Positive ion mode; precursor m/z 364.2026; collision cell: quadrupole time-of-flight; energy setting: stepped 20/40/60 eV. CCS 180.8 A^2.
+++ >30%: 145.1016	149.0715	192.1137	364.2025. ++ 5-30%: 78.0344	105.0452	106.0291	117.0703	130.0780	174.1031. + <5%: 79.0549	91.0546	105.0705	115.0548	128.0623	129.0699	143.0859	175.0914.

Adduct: [M+H]+
Precursor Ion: C22H26N3O2+
Fragments: 192.1137 C10H14N3O+; 149.0715 C8H9N2O+; 145.1016 C11H13+; 105.0452 C6H5N2+; 78.0344 C5H4N+
Formula: C22H25N3O2
Rdbe: 12
Smiles: O=C(Cc1ccc2c(c1)CCCC2)N1CCN(C(=O)c2ccccn2)CC1
